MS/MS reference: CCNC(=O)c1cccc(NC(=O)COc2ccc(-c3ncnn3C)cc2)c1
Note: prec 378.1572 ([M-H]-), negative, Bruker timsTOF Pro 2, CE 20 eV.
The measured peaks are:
164.0717  6 = C9H10NO2-; 173.0825  3 = C9H9N4-; 174.0677  59 = C9H8N3O-; 204.0663  3 = C11H10NO3-; 320.1522  100 = C18H18N5O-; 378.1577  54 = C20H20N5O3-
Ion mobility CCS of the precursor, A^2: 199.7
